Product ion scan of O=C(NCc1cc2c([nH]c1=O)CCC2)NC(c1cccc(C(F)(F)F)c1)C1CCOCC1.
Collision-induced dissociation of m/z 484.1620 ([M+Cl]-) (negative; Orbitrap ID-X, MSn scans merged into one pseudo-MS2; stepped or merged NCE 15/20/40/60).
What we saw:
Small (below 5%) | 161.072 [C9H9N2O-],146.061 [C9H8NO-],134.061 [C8H8NO-]
Medium (5-30%) | 147.069
Large (above 30% of base peak) | 448.185 [C23H25F3N3O3-],163.088 [C9H11N2O-]
